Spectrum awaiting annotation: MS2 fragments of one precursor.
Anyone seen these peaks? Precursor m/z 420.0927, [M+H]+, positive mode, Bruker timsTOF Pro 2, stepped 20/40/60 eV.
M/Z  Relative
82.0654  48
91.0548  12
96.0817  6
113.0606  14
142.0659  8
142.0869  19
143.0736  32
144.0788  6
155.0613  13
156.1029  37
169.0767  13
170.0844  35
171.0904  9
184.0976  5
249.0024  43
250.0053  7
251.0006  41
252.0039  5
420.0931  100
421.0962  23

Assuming [M+H]+, subtracting the adduct gives 420.0927 - 1.0073 = 419.0854 Da for the neutral.
Allowing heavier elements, C19H22BrN3O3 fits at +2.3 ppm (RDBE 10).
Peak-by-peak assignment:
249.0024 C11H10BrN2+, loss of C8H13NO3
170.0844 C11H10N2+, loss of C8H13BrNO3
156.1029 C8H14NO2+, loss of C11H9BrN2O
155.0613 C10H7N2+, loss of C9H16BrNO3
142.0869 C7H12NO2+, loss of C12H11BrN2O
113.0606 C6H9O2+, loss of C13H14BrN3O
82.0654 C5H8N+, loss of C14H15BrN2O3
Substructure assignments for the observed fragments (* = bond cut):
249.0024 *Cn1cc(Br)c(-c2ccc(C)cc2)n1
170.0844 *Cn1cc(*)c(-c2ccc(C)cc2)n1
156.1029 *CC(=O)N1CCC(C(*)=O)CC1
155.0613 *c1cn(*)nc1-c1ccc(C)cc1
Which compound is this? methyl 1-{2-[4-bromo-3-(4-methylphenyl)-1H-pyrazol-1-yl]acetyl}piperidine-4-carboxylate, C19H22BrN3O3, SMILES C1CC(C(=O)OC)CCN1C(=O)Cn1cc(Br)c(-c2ccc(C)cc2)n1.
